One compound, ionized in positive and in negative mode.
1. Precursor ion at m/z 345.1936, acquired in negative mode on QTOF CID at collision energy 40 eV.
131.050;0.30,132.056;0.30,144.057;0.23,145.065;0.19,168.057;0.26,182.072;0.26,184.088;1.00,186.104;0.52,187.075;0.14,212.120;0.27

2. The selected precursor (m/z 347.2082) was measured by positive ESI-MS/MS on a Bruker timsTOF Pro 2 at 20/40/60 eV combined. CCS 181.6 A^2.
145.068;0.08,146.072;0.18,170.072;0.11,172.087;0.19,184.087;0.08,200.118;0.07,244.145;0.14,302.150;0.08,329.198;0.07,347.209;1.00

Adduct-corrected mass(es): 346.2009 from 345.1936 as [M-H]-; 346.2009 from 347.2082 as [M+H]+.
Q: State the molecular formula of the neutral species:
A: C18H26N4O3
Q: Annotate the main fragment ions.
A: from the [M+H]+ precursor, 244.145 C14H18N3O+, 184.087 C11H10N3+, 172.087 C10H10N3+, 170.072 C10H8N3+, 146.072 C8H8N3+
Q: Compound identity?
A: 2-{[4-(1H-1,3-benzodiazol-2-yl)-6,6-dimethylmorpholin-2-yl]methoxy}-N,N-dimethylacetamide
Q: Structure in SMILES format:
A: C(=O)(COCC1CN(c2nc3ccccc3[nH]2)CC(C)(C)O1)N(C)C
